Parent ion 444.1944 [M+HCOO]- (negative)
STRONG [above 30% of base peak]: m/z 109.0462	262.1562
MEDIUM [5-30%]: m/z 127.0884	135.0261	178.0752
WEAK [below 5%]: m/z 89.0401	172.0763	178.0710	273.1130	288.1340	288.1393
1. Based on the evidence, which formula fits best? C22H26FN3O3
2. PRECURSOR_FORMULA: C23H27FN3O5-
3. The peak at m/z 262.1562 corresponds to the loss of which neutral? C9H7FO3
4. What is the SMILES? COc1ccccc1N1CCC(NC(=O)CNC(=O)Cc2cccc(F)c2)CC1
5. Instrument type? Bruker timsTOF Pro 2
6. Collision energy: 60 eV
7. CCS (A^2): 207.4
